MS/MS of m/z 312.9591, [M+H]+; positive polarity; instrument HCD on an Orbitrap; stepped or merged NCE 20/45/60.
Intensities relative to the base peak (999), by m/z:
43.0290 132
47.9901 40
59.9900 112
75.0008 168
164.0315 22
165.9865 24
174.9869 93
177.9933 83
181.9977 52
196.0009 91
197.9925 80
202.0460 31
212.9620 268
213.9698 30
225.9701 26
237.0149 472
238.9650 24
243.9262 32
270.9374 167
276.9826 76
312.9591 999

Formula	C8H4ClF3N4S2
Smiles	Nc1nnc(Sc2ncc(C(F)(F)F)cc2Cl)s1
